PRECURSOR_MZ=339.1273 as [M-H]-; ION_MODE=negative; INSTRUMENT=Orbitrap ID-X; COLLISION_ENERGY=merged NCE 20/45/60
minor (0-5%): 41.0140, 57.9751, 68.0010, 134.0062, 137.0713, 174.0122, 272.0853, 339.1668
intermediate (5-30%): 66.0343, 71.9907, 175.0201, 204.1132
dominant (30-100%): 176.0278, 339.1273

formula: C18H20N4OS
smiles: CC(C)CC(C(=O)Nc1nc(-c2cccnc2)cs1)n1cccc1
